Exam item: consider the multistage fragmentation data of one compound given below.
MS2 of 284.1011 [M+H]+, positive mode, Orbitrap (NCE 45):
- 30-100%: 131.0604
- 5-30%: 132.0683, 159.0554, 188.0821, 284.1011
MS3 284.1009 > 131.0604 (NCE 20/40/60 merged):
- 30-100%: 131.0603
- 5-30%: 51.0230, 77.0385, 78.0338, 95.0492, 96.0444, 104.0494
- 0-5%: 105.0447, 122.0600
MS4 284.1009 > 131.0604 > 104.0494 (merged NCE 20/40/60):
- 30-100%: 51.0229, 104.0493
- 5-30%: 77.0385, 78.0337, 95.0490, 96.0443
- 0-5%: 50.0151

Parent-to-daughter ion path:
C13H13F3N3O+ -(C5H6F3NO)-> C8H7N2+ -(CHN)-> C7H6N+
Anyone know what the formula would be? C13H12F3N3O. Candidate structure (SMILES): O=C(Cc1c[nH]c2ncccc12)N1CC(C(F)(F)F)C1.
